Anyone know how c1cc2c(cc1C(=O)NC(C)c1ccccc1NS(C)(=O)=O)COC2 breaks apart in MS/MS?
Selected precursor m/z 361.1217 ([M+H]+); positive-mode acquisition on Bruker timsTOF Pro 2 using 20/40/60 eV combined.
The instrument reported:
strong (>30%): 119.073 [C8H9N+] 198.059 [C9H12NO2S+]
medium (5-30%): 91.055 [C7H7+] 118.066 [C8H8N+] 147.045 [C9H7O2+] 164.071 [C9H10NO2+]
Ion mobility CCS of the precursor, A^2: 187.8
